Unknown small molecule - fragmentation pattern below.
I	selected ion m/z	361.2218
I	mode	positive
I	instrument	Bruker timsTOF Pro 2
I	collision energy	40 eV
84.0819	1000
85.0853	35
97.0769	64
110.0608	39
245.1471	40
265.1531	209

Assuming [M+H]+, subtracting the adduct gives 361.2218 - 1.0073 = 360.2145 Da for the neutral.
32 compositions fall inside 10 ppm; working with C17H27F3N4O (+2.3 ppm; RDBE 5).
Product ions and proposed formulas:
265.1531 C12H20F3N2O+, loss of C5H8N2
245.1471 C12H19F2N2O+, loss of C5H9FN2
110.0608 C6H8NO+, loss of C11H20F3N3
97.0769 C5H9N2+, loss of C12H19F3N2O
84.0819 C5H10N+, loss of C12H18F3N3O; tetrahydropyridinium (piperidine type)
Possible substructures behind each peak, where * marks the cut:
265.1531 *C1CCCN(C(=O)NC(C(C)CC)C(F)(F)F)C1
110.0608 *C(=O)N1CCCC(*)C1
97.0769 *n1ccnc1CC
Match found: C17H27F3N4O / CCc1nccn1C1CCCN(C(=O)NC(C(C)CC)C(F)(F)F)C1
